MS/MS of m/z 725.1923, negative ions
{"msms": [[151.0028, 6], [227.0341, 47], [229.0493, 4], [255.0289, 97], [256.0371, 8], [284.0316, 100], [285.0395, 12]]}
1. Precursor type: [M-H]-
2. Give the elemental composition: C32H38O19
3. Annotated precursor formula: C32H37O19-
4. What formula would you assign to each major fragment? 285.0395 C15H9O6-; 284.0316 C15H8O6-; 256.0371 C14H8O5-; 255.0289 C14H7O5-; 151.0028 C7H3O4-
5. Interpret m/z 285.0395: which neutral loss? C17H28O13
6. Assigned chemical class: Flavonoids
7. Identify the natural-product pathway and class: Shikimates and Phenylpropanoids / Flavonoids
8. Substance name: Camelliaside B
9. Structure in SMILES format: CC1OC(OCC2OC(Oc3c(-c4ccc(O)cc4)oc4cc(O)cc(O)c4c3=O)C(OC3OCC(O)C(O)C3O)C(O)C2O)C(O)C(O)C1O
10. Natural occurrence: Vicia faba, Phaseolus vulgaris and others
11. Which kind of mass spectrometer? Orbitrap ID-X
12. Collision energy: NCE 60
